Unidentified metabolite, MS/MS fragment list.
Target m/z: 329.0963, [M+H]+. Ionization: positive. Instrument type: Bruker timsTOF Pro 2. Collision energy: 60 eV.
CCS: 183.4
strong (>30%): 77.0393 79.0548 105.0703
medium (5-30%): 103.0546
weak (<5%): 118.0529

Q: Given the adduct [M+H]+, what is the neutral mass? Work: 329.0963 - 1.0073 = 328.0890 Da.
Exam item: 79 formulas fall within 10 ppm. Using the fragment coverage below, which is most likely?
C17H14ClFN4 -0.2 ppm, 100%
C10H16N8OS2 +0.5 ppm, 100%
C17H16N2O3S +2.6 ppm, 100%
C13H16N2O8 -5.0 ppm, 100%
Coverage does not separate C17H16N2O3S from C13H16N2O8; the formula is C17H16N2O3S (+2.6 ppm, RDBE 11).
Fragment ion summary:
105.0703 C8H9+, loss of C9H8N2O3S
103.0546 C8H7+, loss of C9H10N2O3S
79.0548 C6H7+, loss of C11H10N2O3S
77.0393 C6H5+, loss of C11H12N2O3S; phenyl
Here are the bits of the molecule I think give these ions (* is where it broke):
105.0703 *C(C)c1ccccc1
103.0546 *C(C)c1ccccc1
79.0548 *c1ccccc1
77.0393 *c1ccccc1
Match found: C17H16N2O3S / CC(c1ccccc1)c1nc(-c2ccc(S(C)(=O)=O)cc2)no1
